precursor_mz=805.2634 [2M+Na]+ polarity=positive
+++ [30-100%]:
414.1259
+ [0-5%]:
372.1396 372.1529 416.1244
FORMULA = C18H24ClF2NO4
INSTRUMENT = Bruker timsTOF Pro 2
COLLISION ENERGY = 40 eV
CCS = 275.8
